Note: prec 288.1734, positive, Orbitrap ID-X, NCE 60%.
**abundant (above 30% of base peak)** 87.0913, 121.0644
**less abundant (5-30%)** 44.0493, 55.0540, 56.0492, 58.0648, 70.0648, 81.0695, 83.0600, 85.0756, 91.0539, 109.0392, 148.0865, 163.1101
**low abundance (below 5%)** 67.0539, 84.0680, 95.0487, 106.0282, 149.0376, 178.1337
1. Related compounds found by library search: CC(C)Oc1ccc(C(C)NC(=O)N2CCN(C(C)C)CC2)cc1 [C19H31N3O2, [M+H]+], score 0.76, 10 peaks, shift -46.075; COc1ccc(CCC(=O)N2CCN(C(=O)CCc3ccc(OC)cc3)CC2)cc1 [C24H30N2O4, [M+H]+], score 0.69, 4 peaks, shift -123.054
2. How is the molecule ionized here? [M+H]+
3. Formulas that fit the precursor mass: C10H23F2N3O4 (+1.6 ppm), C13H25N3O2S (-2.2 ppm), C11H19F2N7 (-3.1 ppm), C13H22F5N (-3.9 ppm), C21H21N (-4.4 ppm); 7 CHNOPSFCl formulas within 5 ppm
4. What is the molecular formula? C13H25N3O2S
5. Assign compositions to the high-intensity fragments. 87.0913 C4H11N2+, 85.0756 C4H9N2+, 81.0695 C6H9+, 56.0492 C3H6N+, 44.0493 C2H6N+
6. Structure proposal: O=S(=O)(N1CCNCC1)N1CCCCC1C1CCC1
